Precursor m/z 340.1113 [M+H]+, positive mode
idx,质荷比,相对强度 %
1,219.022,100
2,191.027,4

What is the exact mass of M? 339.1041. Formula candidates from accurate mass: C18H17N3O2S (-0.4 ppm), C8H21ClF2N5O3P (+0.5 ppm), C10H21N5O4S2 (+1.6 ppm); 36 CHNOPSFCl formulas within 5 ppm. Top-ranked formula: C18H17N3O2S. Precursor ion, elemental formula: C18H18N3O2S+. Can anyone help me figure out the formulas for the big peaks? 219.022 C10H7N2O2S+; 191.027 C9H7N2OS+. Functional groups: amide, thioether, benzene ring, furan. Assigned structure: c1cc(-c2ccco2)nnc1SCC(=O)Nc1cc(C)cc(C)c1. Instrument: Orbitrap ID-X. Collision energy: NCE 20.
